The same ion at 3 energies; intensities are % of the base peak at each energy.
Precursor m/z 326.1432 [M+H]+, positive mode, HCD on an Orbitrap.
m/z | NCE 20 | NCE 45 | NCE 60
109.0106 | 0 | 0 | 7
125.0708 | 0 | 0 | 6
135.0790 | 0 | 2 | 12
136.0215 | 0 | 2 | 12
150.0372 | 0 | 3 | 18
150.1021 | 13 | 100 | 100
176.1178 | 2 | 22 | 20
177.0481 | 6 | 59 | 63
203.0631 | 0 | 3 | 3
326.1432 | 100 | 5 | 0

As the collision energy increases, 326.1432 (C17H20N5S+) gives way to 150.1021 (C8H12N3+) as the dominant ion.
Write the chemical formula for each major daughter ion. 177.0481 C9H9N2S+, 176.1178 C10H14N3+, 150.1021 C8H12N3+, 136.0215 C7H6NS+, 135.0790 C7H9N3+. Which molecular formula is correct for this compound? C17H19N5S. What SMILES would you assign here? n1cc(CC)cnc1N1CCN(c2nc3ccccc3s2)CC1.
